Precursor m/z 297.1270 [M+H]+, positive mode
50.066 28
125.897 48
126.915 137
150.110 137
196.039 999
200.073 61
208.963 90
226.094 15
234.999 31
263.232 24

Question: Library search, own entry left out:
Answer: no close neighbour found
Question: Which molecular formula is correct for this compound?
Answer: C14H20N2O3S
Question: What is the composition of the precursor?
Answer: C14H21N2O3S+
Question: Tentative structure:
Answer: CC(C)(C)NC(=O)C1CCN1S(=O)(=O)c1ccccc1
Question: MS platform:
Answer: Bruker timsTOF Pro 2
Question: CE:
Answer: 20 eV
Question: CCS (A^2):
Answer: 241.5
